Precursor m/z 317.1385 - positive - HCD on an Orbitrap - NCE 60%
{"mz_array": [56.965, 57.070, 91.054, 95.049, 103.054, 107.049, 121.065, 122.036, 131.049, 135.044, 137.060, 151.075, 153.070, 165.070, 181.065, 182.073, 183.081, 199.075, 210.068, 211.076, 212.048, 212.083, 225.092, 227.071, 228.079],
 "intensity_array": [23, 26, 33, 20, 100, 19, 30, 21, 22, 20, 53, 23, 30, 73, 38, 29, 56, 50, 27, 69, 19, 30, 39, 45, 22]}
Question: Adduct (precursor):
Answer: [M+H]+
Question: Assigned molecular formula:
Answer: C18H20O5
Question: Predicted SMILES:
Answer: COc1ccc(C=Cc2cc(OC)c(OC)c(OC)c2)cc1O
Question: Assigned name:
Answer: Combretastatin A4
Question: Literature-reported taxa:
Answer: Combretum erythrophyllum
